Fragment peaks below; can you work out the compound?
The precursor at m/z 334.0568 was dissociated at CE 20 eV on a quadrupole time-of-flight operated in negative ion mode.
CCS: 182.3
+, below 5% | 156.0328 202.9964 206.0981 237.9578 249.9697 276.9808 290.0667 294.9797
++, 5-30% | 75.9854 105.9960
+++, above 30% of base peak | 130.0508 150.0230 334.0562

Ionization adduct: [M-H]-. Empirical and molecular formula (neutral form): C13H15F2NO5S. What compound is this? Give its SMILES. O=C(O)C1CN(S(=O)(=O)CCc2c(F)cccc2F)CCO1.
